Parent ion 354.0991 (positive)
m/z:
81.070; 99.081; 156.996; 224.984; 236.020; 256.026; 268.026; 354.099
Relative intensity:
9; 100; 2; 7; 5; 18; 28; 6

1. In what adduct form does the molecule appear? [M+H]+
2. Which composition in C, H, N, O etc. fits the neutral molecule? C14H18F3NO4S
3. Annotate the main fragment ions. 268.026 C9H9F3NO3S+, 256.026 C8H9F3NO3S+, 99.081 C6H11O+
4. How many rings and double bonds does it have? 5
5. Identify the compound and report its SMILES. CN(CC1CCOCC1)S(=O)(=O)c1ccccc1OC(F)(F)F
6. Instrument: Bruker timsTOF Pro 2
7. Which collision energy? 20 eV
8. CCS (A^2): 165.8
